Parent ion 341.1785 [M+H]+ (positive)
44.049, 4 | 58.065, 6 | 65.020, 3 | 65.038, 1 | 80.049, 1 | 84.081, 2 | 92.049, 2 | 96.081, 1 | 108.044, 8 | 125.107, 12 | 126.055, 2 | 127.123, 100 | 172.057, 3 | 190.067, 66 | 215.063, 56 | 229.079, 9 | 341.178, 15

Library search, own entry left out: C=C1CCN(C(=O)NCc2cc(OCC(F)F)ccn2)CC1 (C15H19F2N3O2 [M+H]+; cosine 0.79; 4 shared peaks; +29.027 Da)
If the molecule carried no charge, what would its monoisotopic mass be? 340.1711
Possible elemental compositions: C16H22F2N4O2 (+0.4 ppm), C9H22F2N10S (-1.6 ppm), C18H26ClFN2O (-1.6 ppm), C21H25ClN2 (+1.8 ppm), C16H30F2OS2 (+1.8 ppm); 23 CHNOPSFCl formulas within 5 ppm
Composition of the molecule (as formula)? C16H22F2N4O2
Peak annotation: 215.063 C9H9F2N2O2+; 127.123 C7H15N2+; 125.107 C7H13N2+
Connectivity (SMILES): CN1CC2CN(C(=O)NCc3cc(OCC(F)F)ccn3)CC2C1
Which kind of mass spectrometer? Orbitrap ID-X
Collision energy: stepped or merged NCE 20/30/60
